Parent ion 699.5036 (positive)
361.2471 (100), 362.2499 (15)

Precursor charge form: [2M+Na]+
What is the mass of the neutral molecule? 338.2569
Determine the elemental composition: C19H34N2O3
Annotated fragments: 361.2471 C19H34N2NaO3+
Which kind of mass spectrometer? Bruker timsTOF Pro 2
Which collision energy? 20/40/60 eV combined
Collision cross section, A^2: 280.9
